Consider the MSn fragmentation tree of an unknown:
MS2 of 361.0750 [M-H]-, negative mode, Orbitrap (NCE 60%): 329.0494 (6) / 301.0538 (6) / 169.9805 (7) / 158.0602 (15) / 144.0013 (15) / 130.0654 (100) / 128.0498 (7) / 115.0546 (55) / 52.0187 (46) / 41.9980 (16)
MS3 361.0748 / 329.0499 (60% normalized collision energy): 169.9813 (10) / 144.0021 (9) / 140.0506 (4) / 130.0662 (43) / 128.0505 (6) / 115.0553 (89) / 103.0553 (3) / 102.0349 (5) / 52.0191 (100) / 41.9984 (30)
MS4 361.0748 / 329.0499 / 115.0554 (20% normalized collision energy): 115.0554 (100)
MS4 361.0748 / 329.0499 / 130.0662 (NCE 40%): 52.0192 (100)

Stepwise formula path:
C18H15ClFN2O3-, minus CH4O gives C17H11ClFN2O2-, minus C8H4ClFN2O2 gives C9H7-
C18H15ClFN2O3-, minus CH4O gives C17H11ClFN2O2-, minus C8H3ClFNO2 gives C9H8N-
Q: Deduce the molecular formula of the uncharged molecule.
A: C18H16ClFN2O3
Q: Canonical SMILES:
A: c1(NC(=O)C2c3ccccc3CCN2C(=O)OC)ccc(F)c(Cl)c1
